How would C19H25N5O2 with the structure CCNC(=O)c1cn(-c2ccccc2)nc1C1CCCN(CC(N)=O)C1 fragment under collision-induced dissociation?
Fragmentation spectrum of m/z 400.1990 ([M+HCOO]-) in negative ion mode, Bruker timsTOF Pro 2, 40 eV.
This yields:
197.1082 ... 100% <C13H13N2->
73.0403 ... 29% <C2H5N2O->
354.1965 ... 14% <C19H24N5O2->
283.1600 ... 8%
85.0395 ... 3% <C3H5N2O->
354.1763 ... 3%
116.0500 ... 3%
143.0606 ... 2% <C9H7N2->
182.0813 ... 2%
